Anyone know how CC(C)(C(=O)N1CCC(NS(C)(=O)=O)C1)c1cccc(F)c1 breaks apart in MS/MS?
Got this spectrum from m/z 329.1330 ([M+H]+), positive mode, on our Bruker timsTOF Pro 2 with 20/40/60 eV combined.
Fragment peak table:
329.1336 | 0.287
165.0701 | 0.401
137.0771 | 1.000
109.0457 | 0.771
97.0459 | 0.020
83.0306 | 0.030
Collision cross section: 171.3
